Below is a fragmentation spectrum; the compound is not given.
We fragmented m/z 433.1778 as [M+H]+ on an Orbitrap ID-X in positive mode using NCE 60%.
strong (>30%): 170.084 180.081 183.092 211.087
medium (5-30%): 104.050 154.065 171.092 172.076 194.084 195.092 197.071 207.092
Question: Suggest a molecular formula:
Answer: C26H20N6O
Question: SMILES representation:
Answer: O=C(Cn1nnc(-c2ccncc2)c1-c1ccccc1)Nc1ccc(-c2ccccc2)cn1
Question: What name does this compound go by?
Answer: IWP-O1
